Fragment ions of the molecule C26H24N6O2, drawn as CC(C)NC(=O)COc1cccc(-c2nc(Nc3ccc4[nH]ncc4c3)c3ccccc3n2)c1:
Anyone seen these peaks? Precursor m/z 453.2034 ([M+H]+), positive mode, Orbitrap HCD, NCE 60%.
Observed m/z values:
221.0710	13	C14H9N2O+
324.1242	21	C20H14N5+
325.1326	100
338.1380	24
352.1198	7	C21H14N5O+
353.1274	18
354.1355	17	C21H16N5O+
366.1352	17	C22H16N5O+
